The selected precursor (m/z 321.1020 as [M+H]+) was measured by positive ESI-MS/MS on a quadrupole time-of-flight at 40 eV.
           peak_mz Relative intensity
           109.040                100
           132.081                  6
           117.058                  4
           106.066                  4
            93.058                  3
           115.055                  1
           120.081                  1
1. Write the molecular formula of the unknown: C14H16N4O3S
2. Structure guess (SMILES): Cc1cc(C(=O)N2CC(S(=O)(=O)Nc3ccccc3)C2)[nH]n1
